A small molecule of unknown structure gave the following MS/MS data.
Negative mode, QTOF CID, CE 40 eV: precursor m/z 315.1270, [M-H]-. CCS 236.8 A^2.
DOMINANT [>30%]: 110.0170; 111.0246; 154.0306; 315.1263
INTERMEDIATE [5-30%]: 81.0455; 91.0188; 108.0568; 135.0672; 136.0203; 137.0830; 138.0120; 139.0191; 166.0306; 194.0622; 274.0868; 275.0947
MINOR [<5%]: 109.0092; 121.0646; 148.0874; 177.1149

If [M-H]- is correct, the neutral compound is 315.1270 + 1.0073 = 316.1343 Da.
How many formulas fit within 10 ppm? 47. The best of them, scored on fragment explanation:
C18H21ClN2O +0.1 ppm, 100%
C9H17FN10S +0.1 ppm, 100%
C17H21N2O2P +0.7 ppm, 100%
C16H17FN4O2 +2.3 ppm, 100%
C19H16N4O +5.9 ppm, 100%
Spectrum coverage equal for C16H17FN4O2 and C19H16N4O. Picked C16H17FN4O2, +2.3 ppm, RDBE 10.
How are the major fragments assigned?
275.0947 C13H12FN4O2-, loss of C3H4
166.0306 C8H5FNO2-, loss of C8H11N3
154.0306 C7H5FNO2-, loss of C9H11N3
136.0203 C7H3FNO-, loss of C9H13N3O
135.0672 C6H7N4-, loss of C10H9FO2
111.0246 C6H4FO-, loss of C10H12N4O
91.0188 C6H3O-, loss of C10H13FN4O
Best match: O=C(NCc1nnc(C2CC2)n1C1CC1)c1ccc(F)cc1O [C16H17FN4O2]
